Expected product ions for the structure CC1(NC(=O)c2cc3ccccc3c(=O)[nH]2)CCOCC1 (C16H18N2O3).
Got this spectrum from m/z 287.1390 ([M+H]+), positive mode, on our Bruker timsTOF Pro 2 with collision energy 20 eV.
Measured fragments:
(99.081,4%);(144.045,6%)
(172.040,58%);(189.067,100%)
(190.065,11%);(287.140,6%)
Collision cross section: 165.8
